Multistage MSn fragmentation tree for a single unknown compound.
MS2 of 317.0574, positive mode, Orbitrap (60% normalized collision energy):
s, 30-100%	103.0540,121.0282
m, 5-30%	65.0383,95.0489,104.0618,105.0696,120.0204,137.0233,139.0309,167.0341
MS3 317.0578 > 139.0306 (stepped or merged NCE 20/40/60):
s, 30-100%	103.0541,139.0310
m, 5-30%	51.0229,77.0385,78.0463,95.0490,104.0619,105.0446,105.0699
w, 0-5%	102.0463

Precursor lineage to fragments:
C17H14ClO4+ -(C9H6O4)-> C8H8Cl+
Question: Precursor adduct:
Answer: [M+H]+
Question: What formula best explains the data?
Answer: C17H13ClO4
Question: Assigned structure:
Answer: Cc1cc(Oc2coc3cc(O)ccc3c2=O)cc(C)c1Cl
